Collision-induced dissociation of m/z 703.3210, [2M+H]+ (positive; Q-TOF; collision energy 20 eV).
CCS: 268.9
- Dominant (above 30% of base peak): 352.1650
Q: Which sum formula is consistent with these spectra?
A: C20H21N3O3
